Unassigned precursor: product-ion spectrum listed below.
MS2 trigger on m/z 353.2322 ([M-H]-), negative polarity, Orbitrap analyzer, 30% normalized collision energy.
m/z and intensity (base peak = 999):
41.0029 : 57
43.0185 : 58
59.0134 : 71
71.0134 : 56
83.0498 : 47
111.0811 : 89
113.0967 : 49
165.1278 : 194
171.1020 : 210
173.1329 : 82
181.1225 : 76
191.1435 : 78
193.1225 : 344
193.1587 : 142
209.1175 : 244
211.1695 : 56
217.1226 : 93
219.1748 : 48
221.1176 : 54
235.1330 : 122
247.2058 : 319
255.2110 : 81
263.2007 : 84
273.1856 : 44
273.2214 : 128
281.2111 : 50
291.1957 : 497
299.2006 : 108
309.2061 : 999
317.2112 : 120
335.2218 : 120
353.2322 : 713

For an [M-H]- ion, the uncharged species has mass 353.2322 + 1.0073 = 354.2395 Da.
5 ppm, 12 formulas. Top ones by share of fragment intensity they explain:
C14H35N4O4P -0.3 ppm, 58%
C13H31FN6O4 +1.1 ppm, 62%
C18H36F2O2S -2.6 ppm, 61%
C20H34O5 -3.2 ppm, 91%
C16H30N6O3 +4.3 ppm, 46%
C20H34O5 was retained as the molecular formula: -3.2 ppm, RDBE 4, best fragment agreement.
Consistent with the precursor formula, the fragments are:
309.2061 C18H29O4-, loss of C2H4O
291.1957 C18H27O3-, loss of C2H6O2
247.2058 C17H27O-, loss of C3H6O4
209.1175 C12H17O3-, loss of C8H16O2
193.1225 C12H17O2-, loss of C8H16O3
Substructure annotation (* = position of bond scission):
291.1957 *CCCC=CCC1C(O)CC(O)C1C=CC(O)CCCC*
193.1225 *C=CC1C(O)CC(O)C1CC=CCC*
Top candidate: (Z)-7-[(1R,3R,5S)-3,5-dihydroxy-2-[(E,3S)-3-hydroxyoct-1-enyl]cyclopentyl]hept-5-enoic acid, C20H34O5, SMILES CCCCCC(O)C=CC1C(O)CC(O)C1CC=CCCCC(=O)O
